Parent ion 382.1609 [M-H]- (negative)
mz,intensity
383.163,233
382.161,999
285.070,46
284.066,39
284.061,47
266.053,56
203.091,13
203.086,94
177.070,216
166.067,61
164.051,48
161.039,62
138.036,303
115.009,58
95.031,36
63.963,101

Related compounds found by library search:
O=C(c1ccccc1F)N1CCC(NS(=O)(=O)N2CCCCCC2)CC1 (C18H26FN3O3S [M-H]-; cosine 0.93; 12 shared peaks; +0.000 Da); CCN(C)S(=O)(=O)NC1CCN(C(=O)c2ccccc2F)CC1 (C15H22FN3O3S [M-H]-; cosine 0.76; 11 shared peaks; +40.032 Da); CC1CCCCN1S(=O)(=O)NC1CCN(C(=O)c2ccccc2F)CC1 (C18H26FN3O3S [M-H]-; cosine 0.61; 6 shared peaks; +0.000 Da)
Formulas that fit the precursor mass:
C18H26FN3O3S (+0.7 ppm), C18H29N3O2S2 (-5.1 ppm), C16H26ClN7S (+6.0 ppm), C11H27ClN9O2P (-8.4 ppm); 82 CHNOPSFCl formulas within 10 ppm
Chemical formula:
C18H26FN3O3S
Compound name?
N-[1-(2-fluorobenzoyl)piperidin-4-yl]-3-methylpiperidine-1-sulfonamide
Output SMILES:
CC1CCCN(S(=O)(=O)NC2CCN(C(=O)c3ccccc3F)CC2)C1
Instrument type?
Bruker timsTOF Pro 2
Which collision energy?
40 eV
CCS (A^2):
195.4
